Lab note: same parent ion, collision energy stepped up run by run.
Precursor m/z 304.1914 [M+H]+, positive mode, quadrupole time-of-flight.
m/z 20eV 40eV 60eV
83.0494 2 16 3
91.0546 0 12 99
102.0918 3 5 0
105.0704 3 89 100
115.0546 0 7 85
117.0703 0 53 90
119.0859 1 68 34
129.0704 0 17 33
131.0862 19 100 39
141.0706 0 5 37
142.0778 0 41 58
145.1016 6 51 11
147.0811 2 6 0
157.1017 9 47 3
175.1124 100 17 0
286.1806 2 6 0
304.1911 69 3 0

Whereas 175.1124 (C12H15O+) is the most intense fragment under gentle conditions, 105.0704 (C8H9+) prevails under harsh ones.
{"formula": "C18H25NO3", "smiles": "C1CC(C(=O)N2CCOC(C)C2)(c2ccccc2C)CCO1"}
